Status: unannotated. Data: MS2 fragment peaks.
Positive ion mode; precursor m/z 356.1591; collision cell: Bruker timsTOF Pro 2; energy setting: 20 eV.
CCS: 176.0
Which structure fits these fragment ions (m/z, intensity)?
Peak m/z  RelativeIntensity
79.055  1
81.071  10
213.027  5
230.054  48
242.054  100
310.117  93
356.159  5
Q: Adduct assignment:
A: [M+H]+
Q: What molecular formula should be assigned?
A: C17H20F3N3O2
Q: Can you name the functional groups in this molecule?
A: amide; pyridine; piperidine; imidazole; trifluoromethyl
Q: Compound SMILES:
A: CCOC1(C)CCN(C(=O)c2cccn3cc(C(F)(F)F)nc23)CC1
